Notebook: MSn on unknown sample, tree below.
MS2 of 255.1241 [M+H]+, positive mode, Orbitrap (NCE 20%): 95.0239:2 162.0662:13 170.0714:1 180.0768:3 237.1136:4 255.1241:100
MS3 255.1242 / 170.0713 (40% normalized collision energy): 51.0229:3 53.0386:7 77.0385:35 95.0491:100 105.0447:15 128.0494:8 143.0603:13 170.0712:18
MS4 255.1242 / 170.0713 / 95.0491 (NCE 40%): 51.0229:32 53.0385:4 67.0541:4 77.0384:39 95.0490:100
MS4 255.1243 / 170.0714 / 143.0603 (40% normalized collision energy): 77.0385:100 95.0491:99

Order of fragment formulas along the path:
C14H15N4O+, minus C4H7NO gives C10H8N3+, minus CHN gives C9H7N2+
Best-fit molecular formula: C14H14N4O
Predicted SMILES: Nc1nc(C2CC2)ncc1C(=O)Nc1ccccc1
